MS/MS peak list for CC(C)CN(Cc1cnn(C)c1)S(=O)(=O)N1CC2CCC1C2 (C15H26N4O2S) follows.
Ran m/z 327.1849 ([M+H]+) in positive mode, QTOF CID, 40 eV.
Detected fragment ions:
strong (>30%): 124.087 [C6H10N3+] 95.061 [C5H7N2+] 96.081 [C6H10N+]
medium (5-30%): 160.043 [C6H10NO2S+] 217.101 [C9H17N2O2S+] 245.132 [C11H21N2O2S+] 161.040 68.050 [C4H6N+] 86.097 [C5H12N+]
weak (<5%): 79.055 [C6H7+] 327.185 [C15H27N4O2S+] 110.072 [C5H8N3+] 150.059 [C5H12NO2S+] 97.076 [C5H9N2+] 166.134 [C9H16N3+] 67.055 [C5H7+]
Ion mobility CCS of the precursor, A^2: 181.3
